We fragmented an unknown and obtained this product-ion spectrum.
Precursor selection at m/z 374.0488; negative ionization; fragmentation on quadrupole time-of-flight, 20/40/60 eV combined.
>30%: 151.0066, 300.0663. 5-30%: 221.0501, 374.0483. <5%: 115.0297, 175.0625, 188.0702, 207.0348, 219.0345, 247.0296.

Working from [M-H]-: M = 374.0488 + 1.0073 = 375.0561 Da.
Of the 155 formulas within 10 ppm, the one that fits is C16H14ClN5O2S (+1.1 ppm, RDBE 12).
Observed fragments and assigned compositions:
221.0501 C9H9N4OS-, loss of C7H4ClNO
207.0348 C8H7N4OS-, loss of C8H6ClNO
Substructures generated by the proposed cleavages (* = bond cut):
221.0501 *CSc1nc2nc(C)c(C)nc2c(=O)[nH]1
207.0348 *Sc1nc2nc(C)c(C)nc2c(=O)[nH]1
Output: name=N-(4-chlorophenyl)-2-[(6,7-dimethyl-4-oxo-3,4-dihydropteridin-2-yl)sulfanyl]acetamide; formula=C16H14ClN5O2S; smiles=Cc1nc2nc(SCC(=O)Nc3ccc(Cl)cc3)[nH]c(=O)c2nc1C
